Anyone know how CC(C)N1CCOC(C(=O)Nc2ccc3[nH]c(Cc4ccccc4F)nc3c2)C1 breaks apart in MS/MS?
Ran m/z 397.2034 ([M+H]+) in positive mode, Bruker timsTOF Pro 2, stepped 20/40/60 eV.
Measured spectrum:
Intense [30-100%]: [397.2035]
Moderate [5-30%]: [86.0602 / 109.0452 / 128.1074 / 172.0509 / 242.1092 / 254.1083 / 268.0889]
